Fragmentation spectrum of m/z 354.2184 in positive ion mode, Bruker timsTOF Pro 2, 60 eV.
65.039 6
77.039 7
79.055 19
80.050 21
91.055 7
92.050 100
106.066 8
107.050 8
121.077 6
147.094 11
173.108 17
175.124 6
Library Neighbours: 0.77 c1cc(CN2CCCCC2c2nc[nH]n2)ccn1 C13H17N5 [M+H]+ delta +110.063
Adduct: [M+H]+
Candidate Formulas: C14H27N9S (+0.3 ppm), C21H27N3O2 (+2.3 ppm), C19H32NO3P (-2.4 ppm), C16H28ClN7 (+4.7 ppm), C16H27F4N3O (+5.9 ppm); 31 CHNOPSFCl formulas within 10 ppm
Formula: C21H27N3O2
Fragments: 92.050 C6H6N+, 80.050 C5H6N+, 79.055 C6H7+
Diagnostic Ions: 91.055 = benzyl/tropylium, 77.039 = phenyl
Smiles: CCOC(C(=O)NC1CCN(Cc2ccncc2)CC1)c1ccccc1
